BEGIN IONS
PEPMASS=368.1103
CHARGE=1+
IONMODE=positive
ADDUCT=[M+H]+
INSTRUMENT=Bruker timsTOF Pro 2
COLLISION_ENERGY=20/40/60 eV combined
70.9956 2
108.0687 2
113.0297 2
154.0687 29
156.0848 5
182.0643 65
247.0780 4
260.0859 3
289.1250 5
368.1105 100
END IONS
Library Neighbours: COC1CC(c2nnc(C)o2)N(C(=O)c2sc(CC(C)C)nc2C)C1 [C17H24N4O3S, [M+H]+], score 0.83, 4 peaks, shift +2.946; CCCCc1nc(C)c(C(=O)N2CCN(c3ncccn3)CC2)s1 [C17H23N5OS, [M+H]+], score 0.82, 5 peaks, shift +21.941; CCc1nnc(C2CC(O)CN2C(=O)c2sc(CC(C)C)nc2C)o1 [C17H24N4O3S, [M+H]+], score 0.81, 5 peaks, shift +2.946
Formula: C16H21N3O3S2
Fragments: 289.1250 C15H19N3OS+; 260.0859 C13H14N3OS+; 182.0643 C9H12NOS+; 156.0848 C8H14NS+; 154.0687 C8H12NS+
Smiles: CCCCc1nc(C)c(C(=O)Nc2cccc(NS(C)(=O)=O)c2)s1
